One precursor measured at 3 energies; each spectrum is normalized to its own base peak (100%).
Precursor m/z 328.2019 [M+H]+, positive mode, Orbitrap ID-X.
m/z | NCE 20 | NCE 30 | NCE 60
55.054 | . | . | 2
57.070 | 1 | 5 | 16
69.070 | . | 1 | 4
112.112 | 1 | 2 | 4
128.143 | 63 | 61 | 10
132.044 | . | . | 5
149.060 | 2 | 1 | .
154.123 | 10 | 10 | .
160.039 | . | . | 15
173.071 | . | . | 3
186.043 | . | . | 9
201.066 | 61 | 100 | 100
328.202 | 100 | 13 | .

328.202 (C19H26N3O2+) is most intense at low collision energy but is overtaken by 201.066 (C11H9N2O2+) at high collision energy.
Question: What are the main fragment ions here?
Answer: 201.066 C11H9N2O2+; 154.123 C9H16NO+; 128.143 C8H18N+; 57.070 C4H9+
Question: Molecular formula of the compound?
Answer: C19H25N3O2
Question: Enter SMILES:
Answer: Cn1ccc2ccc(NC(=O)N3CCC(C(C)(C)C)C3)cc2c1=O
